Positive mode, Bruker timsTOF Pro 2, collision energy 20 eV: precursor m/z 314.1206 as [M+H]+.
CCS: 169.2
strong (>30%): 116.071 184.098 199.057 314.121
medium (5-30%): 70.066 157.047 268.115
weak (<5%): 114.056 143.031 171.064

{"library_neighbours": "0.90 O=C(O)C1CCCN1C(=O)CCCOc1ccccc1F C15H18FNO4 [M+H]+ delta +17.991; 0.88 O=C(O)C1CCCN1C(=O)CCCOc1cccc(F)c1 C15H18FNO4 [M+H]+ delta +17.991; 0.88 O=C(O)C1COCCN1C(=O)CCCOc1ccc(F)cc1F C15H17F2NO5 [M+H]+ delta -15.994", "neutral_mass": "313.1126", "candidate_formulas": "C15H17F2NO4 (+2.4 ppm), C11H22ClFN3O2P (+3.5 ppm), C8H20FN7OS2 (-6.9 ppm); 41 CHNOPSFCl formulas within 10 ppm", "formula": "C15H17F2NO4", "fragments": "268.115 C14H16F2NO2+, 199.057 C10H9F2O2+, 116.071 C5H10NO2+", "diagnostic_ions": "70.066 = pyrrolinium (proline/pyrrolidine immonium)", "rdbe": "7", "groups": "carboxylic acid; amide; benzene ring; pyrrolidine; aryl fluoride", "smiles": "Fc1ccc(OCCCC(=O)N2CCCC2C(=O)O)c(F)c1"}
